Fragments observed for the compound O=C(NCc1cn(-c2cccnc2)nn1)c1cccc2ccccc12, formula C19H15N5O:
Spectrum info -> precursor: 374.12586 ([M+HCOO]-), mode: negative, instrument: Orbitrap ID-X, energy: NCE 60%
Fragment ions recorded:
41.99799 0.168, 44.99763 1.000, 170.06029 0.053
